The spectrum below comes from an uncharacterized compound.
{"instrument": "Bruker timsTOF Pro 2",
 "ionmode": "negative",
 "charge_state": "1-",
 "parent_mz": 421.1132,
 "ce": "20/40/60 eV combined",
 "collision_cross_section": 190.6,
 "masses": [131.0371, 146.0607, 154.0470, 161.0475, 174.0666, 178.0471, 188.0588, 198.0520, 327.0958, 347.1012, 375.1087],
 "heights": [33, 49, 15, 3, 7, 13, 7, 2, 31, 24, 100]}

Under [M+HCOO]-, neutral M equals 421.1132 - 44.9982 = 376.1150 Da.
Taking C18H15F3N4O2 from the 128 candidates at 10 ppm (+0.8 ppm error, RDBE 12).
Fragment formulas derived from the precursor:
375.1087 C18H14F3N4O2-, loss of formic acid from the adduct (CH2O2)
174.0666 C9H8N3O-, loss of C10H8F3NO3
154.0470 C8H6F2N-, loss of C11H10FN3O4
The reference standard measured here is N-[2,2-difluoro-2-(3-fluorophenyl)ethyl]-1-(3-methoxyphenyl)-1H-1,2,3-triazole-4-carboxamide, C18H15F3N4O2, c1ccc(OC)cc1-n1cc(C(=O)NCC(F)(F)c2cccc(F)c2)nn1.
